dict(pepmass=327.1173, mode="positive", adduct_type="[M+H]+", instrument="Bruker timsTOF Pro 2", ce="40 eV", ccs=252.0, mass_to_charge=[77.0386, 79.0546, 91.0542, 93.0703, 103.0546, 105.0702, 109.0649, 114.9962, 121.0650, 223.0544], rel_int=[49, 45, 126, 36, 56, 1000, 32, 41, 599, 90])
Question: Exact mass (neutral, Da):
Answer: 326.1089
Question: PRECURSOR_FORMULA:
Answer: C18H19N2O2S+
Question: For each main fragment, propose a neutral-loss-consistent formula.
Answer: 121.0650 C8H9O+; 105.0702 C8H9+; 91.0542 C7H7+
Question: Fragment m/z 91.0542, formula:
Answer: C7H7+
Question: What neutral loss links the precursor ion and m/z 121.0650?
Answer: C10H10N2OS
Question: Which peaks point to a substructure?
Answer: 91.0542 = benzyl/tropylium, 77.0386 = phenyl
Question: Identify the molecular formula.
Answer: C18H18N2O2S
Question: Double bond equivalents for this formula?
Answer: 11
Question: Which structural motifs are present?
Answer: methoxy, thioether, benzene ring
Question: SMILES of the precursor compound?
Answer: COc1ccccc1Cc1nnc(SC(C)c2ccccc2)o1
